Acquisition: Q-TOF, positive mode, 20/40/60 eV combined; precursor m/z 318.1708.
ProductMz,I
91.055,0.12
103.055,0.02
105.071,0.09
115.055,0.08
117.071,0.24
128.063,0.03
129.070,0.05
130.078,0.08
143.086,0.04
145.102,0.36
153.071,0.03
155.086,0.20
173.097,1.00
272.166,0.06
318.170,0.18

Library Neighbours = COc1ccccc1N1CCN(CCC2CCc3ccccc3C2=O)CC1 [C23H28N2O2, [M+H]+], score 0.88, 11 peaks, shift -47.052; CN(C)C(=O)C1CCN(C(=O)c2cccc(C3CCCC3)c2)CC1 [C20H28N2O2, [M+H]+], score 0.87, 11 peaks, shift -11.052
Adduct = [M+H]+
Candidate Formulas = C13H26F3NO2S (-0.4 ppm), C15H24FNO5 (-1.0 ppm), C18H23NO4 (+2.6 ppm), C8H24FN7O3S (-3.2 ppm); 25 CHNOPSFCl formulas within 10 ppm
Formula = C18H23NO4
Precursor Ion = C18H24NO4+
Diagnostic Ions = 91.055 = benzyl/tropylium
Groups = carboxylic acid, amide, benzene ring, morpholine
Smiles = CC1(C(=O)O)CN(C(=O)c2cccc3c2CCCCC3)CCO1
Name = 2-methyl-4-{6,7,8,9-tetrahydro-5H-benzo[7]annulene-1-carbonyl}morpholine-2-carboxylic acid
